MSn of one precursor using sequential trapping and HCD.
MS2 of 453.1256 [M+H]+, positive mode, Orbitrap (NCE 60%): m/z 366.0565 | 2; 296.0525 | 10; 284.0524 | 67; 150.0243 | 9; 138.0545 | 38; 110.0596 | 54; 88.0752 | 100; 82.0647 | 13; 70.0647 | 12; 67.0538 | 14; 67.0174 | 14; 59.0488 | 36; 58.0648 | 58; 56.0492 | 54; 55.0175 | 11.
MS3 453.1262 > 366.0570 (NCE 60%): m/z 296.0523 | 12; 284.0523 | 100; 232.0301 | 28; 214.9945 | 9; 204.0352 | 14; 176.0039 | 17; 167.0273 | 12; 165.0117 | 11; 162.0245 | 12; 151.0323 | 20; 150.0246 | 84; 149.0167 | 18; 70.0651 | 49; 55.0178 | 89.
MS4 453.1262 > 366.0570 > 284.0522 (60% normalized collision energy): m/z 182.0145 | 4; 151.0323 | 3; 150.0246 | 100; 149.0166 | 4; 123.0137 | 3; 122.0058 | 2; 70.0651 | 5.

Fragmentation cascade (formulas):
C19H25N4O5S2+ -(C4H9NO)-> C15H16N3O4S2+ -(C4H2O2)-> C11H14N3O2S2+
Q: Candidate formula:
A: C19H24N4O5S2
Q: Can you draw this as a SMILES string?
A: O=S(=O)(c1ccc2nc(NC(=O)C3CC(=O)N(CCOC)C3)sc2c1)N1CCCC1
